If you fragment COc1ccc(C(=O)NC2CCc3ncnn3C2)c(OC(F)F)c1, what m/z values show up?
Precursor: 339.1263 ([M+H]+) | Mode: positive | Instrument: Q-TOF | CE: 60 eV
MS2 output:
153.0352 100
110.0167 53
95.0296 47
122.0718 37
77.0389 24
151.0396 22
97.0451 14
78.0341 12
96.0560 10
201.0366 8
120.0561 8
125.0402 7
107.0483 6
83.0482 5
82.0217 5
138.0116 5
CCS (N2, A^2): 176.2
